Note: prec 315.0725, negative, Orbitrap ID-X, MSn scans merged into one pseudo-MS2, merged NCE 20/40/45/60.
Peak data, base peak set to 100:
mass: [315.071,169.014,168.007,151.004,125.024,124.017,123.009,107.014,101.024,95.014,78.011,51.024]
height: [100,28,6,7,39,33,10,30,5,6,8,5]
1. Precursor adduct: [M-H]-
2. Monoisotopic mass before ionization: 316.0794
3. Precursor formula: C13H15O9-
4. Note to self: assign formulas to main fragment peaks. 125.024 C6H5O3-; 124.017 C6H4O3-; 107.014 C6H3O2-
5. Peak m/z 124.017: C6H4O3-
6. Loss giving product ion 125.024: C7H10O6
7. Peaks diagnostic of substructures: 169.014 = gallate
8. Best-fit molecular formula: C13H16O9
9. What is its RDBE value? 6
10. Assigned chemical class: Benzoic acids and derivatives
11. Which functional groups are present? ester; phenol; alcohol; benzene ring
12. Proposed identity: Ginnalin C
13. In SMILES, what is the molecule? O=C(OC1COC(CO)C(O)C1O)c1cc(O)c(O)c(O)c1
14. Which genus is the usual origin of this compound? Acer
